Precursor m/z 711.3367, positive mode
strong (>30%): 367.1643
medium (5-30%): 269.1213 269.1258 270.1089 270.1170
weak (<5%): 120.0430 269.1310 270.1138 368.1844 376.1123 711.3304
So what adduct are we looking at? [2M+Na]+
Formula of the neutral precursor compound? C19H24N2O4
Fragment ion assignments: 269.1258 C14H18N2NaO2+
Translate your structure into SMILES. O=C(NC1(C(=O)O)CCC1)c1ccc(CNC(=O)C2CCCC2)cc1
Which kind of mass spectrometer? Bruker timsTOF Pro 2
Collision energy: 20/40/60 eV combined
Collision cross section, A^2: 265.0
